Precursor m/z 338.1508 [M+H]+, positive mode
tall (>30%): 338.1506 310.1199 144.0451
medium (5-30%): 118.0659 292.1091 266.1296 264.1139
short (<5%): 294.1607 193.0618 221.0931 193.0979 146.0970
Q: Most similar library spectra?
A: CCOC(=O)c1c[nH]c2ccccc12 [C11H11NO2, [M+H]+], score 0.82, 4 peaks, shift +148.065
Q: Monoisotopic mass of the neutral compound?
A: 337.1426
Q: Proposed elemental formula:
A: C19H19N3O3
Q: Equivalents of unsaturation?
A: 12
Q: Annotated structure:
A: CCOC(=O)N(C)c1ccc(NC(=O)c2ccc3cc[nH]c3c2)cc1
Q: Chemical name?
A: ethyl N-[4-(1H-indole-6-amido)phenyl]-N-methylcarbamate
Q: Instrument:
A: Bruker timsTOF Pro 2
Q: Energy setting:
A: 20 eV
Q: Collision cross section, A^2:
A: 190.5
